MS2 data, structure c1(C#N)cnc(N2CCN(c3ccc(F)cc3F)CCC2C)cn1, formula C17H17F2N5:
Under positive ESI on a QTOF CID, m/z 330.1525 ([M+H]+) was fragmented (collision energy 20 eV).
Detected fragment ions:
142.0467:6[C7H6F2N+] 147.0672:100[C7H7N4+] 175.0983:27[C9H11N4+] 288.1064:23[C14H12F2N5+] 330.1533:59[C17H18F2N5+]
Collision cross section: 176.7
